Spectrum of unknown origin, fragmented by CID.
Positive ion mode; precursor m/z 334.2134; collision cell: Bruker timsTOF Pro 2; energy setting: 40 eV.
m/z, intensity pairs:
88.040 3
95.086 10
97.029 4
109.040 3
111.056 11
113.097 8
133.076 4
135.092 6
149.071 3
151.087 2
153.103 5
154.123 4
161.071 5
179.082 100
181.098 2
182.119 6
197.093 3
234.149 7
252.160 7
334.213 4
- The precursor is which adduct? [M+H]+
- Monoisotopic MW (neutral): 333.2052
- formula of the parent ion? C18H28N3O3+
- Product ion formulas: 252.160 C14H22NO3+, 179.082 C9H11N2O2+, 113.097 C7H13O+, 111.056 C5H7N2O+, 95.086 C7H11+
- Which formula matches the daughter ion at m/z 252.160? C14H22NO3+
- Anyone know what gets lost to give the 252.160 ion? C4H6N2
- Suggest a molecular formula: C18H27N3O3
- RDBE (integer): 7
- Which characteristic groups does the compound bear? amide, morpholine, imidazole
- Annotated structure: Cn1ccnc1C1OCCC1C(=O)N1CCOC2(CCCCC2)C1
- Any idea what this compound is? 4-[(2R,3R)-2-(1-methyl-1H-imidazol-2-yl)oxolane-3-carbonyl]-1-oxa-4-azaspiro[5.5]undecane
